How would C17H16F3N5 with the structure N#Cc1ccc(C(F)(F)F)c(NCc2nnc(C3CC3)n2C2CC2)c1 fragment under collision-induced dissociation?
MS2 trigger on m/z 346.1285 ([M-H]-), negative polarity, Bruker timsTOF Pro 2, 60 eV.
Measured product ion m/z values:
81.047 [999]; 150.014 [96] [C8H2F2N-]; 157.020 [161] [C9H2FN2-]; 159.035 [87] [C9H4FN2-]; 170.021 [303] [C8H3F3N-]
184.031 [575]; 185.033 [434] [C8H4F3N2-]; 185.052 [82]
